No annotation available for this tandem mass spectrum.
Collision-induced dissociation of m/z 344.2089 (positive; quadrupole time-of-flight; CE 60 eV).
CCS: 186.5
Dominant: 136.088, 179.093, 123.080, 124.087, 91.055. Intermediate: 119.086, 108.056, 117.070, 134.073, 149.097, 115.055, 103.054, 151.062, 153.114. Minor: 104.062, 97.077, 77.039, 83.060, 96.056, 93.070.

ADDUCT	[M+H]+
NEUTRAL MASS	343.2008
PRECURSOR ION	C18H26N5O2+
FRAGMENTS	179.093 C8H11N4O+, 136.088 C7H10N3+, 123.080 C8H11O+
DIAGNOSTIC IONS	91.055 = benzyl/tropylium
FORMULA	C18H25N5O2
RDBE	9
GROUPS	methoxy, urea, benzene ring
SMILES	COc1ccc(C)cc1C(C)NC(=O)NCCc1nnc2n1CCC2
NAME	1-[1-(2-methoxy-5-methylphenyl)ethyl]-3-(2-{5H,6H,7H-pyrrolo[2,1-c][1,2,4]triazol-3-yl}ethyl)urea
